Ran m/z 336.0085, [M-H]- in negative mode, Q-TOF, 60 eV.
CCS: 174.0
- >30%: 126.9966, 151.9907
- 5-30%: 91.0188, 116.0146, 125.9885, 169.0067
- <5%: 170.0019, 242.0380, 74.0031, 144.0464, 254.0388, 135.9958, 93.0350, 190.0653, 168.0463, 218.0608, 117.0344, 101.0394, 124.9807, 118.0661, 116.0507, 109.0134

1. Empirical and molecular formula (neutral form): C15H12ClNO4S
2. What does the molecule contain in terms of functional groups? amide, phenol, benzene ring, aryl chloride
3. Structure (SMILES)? O=C(NC1CS(=O)(=O)c2ccccc21)c1cc(Cl)ccc1O
